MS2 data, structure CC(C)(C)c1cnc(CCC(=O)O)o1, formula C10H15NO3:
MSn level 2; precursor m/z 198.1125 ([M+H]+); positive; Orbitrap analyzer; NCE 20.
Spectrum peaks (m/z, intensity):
81.0699	37
100.0393	14
130.0861	5
162.0914	8	C10H12NO+
180.1020	92	C10H14NO2+
198.1124	100	C10H16NO3+
